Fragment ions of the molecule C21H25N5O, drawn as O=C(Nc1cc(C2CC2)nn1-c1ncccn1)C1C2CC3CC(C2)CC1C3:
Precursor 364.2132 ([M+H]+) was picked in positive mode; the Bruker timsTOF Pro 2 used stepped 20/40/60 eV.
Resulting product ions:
Ion m/z & Relative \\
202.110 & 100 \\
364.214 & 97 \\
135.118 & 57 \\
93.070 & 7 \\
107.086 & 5 \\
79.055 & 3 \\
185.083 & 2 \\
Collision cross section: 193.5
